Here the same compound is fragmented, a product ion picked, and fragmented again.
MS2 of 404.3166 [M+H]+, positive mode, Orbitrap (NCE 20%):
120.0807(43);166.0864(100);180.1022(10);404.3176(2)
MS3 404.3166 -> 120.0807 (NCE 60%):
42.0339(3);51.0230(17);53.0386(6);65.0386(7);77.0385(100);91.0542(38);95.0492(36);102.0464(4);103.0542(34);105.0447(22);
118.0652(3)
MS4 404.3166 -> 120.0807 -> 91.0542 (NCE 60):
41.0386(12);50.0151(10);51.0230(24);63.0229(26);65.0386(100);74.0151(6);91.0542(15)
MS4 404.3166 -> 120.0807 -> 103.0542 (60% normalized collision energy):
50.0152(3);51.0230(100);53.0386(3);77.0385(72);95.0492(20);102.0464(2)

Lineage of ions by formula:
C25H42NO3+ -(C17H32O3)-> C8H10N+ -(CH3N)-> C7H7+
C25H42NO3+ -(C17H32O3)-> C8H10N+ -(H3N)-> C8H7+
1. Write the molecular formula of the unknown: C25H41NO3
2. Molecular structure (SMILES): CC(C)CCCCCCCCCCCCC(=O)NC(Cc1ccccc1)C(=O)O
3. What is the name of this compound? 2-(14-methylpentadecanoylamino)-3-phenylpropanoic acid
